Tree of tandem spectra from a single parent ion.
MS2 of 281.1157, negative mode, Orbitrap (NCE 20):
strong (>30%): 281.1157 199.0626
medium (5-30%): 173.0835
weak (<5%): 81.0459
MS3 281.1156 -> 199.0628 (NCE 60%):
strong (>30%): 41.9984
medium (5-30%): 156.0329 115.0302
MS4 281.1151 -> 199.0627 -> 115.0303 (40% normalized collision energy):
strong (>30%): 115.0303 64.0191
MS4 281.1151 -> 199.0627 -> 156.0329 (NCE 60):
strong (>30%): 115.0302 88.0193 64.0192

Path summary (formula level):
C14H13N6O- -(C4H6N2)-> C10H7N4O- -(CH3N2)-> C9H4N2O-
What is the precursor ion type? [M-H]-. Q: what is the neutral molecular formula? C14H14N6O. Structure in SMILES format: Cc1nc(-c2cccc(NC(=O)c3cnn(C)c3)c2)n[nH]1. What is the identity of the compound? 1-methyl-N-[3-(5-methyl-1H-1,2,4-triazol-3-yl)phenyl]-1H-pyrazole-4-carboxamide.
